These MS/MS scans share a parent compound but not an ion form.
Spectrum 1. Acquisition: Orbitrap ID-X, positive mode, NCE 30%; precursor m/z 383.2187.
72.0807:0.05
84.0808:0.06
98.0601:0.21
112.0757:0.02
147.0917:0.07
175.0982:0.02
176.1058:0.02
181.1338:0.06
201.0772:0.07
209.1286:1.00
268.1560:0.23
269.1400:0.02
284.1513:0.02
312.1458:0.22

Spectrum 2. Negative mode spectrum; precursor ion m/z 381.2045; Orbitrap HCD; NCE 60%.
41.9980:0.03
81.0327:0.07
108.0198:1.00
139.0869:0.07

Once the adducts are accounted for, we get 382.2114 from 383.2187 as [M+H]+; 382.2118 from 381.2045 as [M-H]-.
Based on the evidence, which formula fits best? C20H26N6O2. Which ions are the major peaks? from the [M+H]+ precursor, 312.1458 C16H18N5O2+, 268.1560 C15H18N5+, 209.1286 C11H17N2O2+, 201.0772 C10H9N4O+, 98.0601 C5H8NO+. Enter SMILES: c1cnccc1Cn1cc(NC(=O)C2CCCN(C(=O)N3CCCC3)C2)cn1.
